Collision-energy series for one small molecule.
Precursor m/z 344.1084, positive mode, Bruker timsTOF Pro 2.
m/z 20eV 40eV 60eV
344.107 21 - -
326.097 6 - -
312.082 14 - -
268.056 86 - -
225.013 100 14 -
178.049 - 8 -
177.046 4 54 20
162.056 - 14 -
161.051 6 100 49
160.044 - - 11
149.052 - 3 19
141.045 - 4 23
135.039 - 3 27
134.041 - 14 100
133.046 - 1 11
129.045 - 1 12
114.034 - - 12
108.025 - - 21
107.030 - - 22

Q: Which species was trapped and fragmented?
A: [M+H]+
Q: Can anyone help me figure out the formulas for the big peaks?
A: 312.082 C13H15FN3O3S+; 268.056 C11H11FN3O2S+; 225.013 C9H6FN2O2S+; 161.051 C9H6FN2+; 141.045 C9H5N2+
Q: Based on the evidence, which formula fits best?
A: C14H18FN3O4S
Q: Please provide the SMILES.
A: COCC(O)CN(C)S(=O)(=O)c1ccc(-n2cccn2)c(F)c1
